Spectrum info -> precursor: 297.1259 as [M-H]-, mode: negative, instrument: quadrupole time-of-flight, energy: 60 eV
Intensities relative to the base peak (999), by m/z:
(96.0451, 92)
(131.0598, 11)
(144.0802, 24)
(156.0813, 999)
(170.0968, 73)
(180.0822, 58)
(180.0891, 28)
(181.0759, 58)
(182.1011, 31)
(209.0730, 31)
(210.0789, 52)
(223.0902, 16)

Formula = C17H18N2O3
Name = 1-(2,6-dimethylquinoline-3-amido)cyclobutane-1-carboxylic acid
Smiles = Cc1nc2ccc(C)cc2cc1C(=O)NC1(C(=O)O)CCC1
